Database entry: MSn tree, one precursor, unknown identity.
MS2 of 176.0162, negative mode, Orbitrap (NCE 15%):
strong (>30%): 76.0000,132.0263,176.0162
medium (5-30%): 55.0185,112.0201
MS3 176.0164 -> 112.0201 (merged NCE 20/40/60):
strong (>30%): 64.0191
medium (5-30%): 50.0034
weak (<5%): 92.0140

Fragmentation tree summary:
C6H4F2NO3- -(CHFO2)-> C5H3FNO-
adduct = [M-H]-
formula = C6H5F2NO3
smiles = O=C(O)Cc1coc(C(F)F)n1
